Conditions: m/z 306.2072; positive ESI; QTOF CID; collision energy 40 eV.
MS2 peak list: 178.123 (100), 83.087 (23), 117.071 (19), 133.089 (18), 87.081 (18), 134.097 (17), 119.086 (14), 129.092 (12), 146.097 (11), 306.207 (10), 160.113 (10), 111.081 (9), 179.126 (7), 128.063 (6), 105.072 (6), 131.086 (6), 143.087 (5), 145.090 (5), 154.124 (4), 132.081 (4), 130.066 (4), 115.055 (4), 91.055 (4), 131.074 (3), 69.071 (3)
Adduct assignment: [M+H]+
Exact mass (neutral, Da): 305.1991
Formula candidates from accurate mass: C11H27N7OS (+0.5 ppm), C15H28FNO4 (-1.0 ppm), C18H27NO3 (+2.7 ppm), C11H24FN7O2 (+7.8 ppm), C15H31NO3S (-8.3 ppm); 10 CHNOPSFCl formulas within 10 ppm
So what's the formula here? C18H27NO3
Main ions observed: 178.123 C11H16NO+, 133.089 C9H11N+, 117.071 C9H9+, 87.081 C5H11O+, 83.087 C6H11+
Translate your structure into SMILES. Cc1ccccc1C1CN(CCC(C)(C)CC(=O)O)CCO1
